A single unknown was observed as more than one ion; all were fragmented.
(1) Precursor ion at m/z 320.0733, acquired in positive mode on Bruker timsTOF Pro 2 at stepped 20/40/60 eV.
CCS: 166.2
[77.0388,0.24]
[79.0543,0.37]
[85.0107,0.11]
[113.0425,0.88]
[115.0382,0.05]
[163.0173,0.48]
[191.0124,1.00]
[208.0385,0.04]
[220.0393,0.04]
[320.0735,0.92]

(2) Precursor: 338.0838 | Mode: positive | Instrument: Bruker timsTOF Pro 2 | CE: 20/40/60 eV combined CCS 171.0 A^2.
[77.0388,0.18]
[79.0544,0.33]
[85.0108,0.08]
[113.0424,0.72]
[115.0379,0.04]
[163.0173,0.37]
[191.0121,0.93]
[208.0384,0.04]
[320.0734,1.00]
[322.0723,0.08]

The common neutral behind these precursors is 337.0766 from 320.0733 as [M+H-H2O]+; 337.0765 from 338.0838 as [M+H]+.
{"formula": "C14H15F4NO2S", "fragments": "from the [M+H]+ precursor, 320.0734 C14H14F4NOS+; 191.0121 C8H3F4O+; 113.0424 C6H9S+; 79.0544 C6H7+; 77.0388 C6H5+", "smiles": "O=C(NCC1(O)CCSCC1)c1cccc(C(F)(F)F)c1F"}
